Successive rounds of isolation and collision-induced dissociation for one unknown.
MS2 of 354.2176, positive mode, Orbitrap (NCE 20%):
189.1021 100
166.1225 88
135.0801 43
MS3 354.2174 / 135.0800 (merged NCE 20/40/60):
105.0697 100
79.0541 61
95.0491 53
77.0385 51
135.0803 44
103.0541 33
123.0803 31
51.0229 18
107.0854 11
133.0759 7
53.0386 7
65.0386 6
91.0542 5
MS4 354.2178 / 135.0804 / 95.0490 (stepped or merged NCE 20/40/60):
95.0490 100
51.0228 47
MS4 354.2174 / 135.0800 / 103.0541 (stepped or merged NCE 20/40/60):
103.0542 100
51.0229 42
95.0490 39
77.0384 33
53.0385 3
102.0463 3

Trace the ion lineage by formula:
C21H28N3O2+, minus C12H17N3O gives C9H11O+, minus C3H4 gives C6H7O+
C21H28N3O2+, minus C12H17N3O gives C9H11O+, minus CH4O gives C8H7+
PRECURSOR_TYPE: [M+H]+. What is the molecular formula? C21H27N3O2. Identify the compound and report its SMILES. c1ccnc(C2(CNC(=O)N(C)Cc3cc(C)ccc3OC)CCC2)c1.
